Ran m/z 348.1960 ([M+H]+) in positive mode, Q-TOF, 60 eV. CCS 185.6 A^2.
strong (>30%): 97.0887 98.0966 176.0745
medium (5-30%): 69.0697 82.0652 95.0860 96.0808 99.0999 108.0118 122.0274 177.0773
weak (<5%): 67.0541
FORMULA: C15H29N3O4S
SMILES: C(O)C1CCC(NC(=O)NCC2CCN(S(C)(=O)=O)CC2)CC1
